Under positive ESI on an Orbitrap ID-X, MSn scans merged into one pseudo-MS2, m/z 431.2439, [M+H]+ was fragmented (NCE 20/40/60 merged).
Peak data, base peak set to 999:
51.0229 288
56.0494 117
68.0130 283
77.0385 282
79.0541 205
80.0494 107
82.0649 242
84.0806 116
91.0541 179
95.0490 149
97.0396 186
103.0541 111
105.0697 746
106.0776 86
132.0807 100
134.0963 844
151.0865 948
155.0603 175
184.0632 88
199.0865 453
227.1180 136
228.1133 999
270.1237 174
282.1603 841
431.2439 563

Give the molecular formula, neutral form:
C26H30N4O2
Structure, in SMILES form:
Cc1cc(C)cc(Oc2cc(N3CCC(C(=O)NCCc4ccccc4)CC3)ncn2)c1
